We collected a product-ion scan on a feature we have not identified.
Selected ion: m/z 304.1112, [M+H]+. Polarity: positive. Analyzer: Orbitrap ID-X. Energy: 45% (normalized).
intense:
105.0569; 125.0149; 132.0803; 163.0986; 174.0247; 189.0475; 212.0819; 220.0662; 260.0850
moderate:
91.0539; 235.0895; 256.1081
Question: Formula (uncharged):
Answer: C15H17N3O2S
Question: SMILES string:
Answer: COc1ccc(C(C)=NNC(=S)NCc2ccco2)cc1
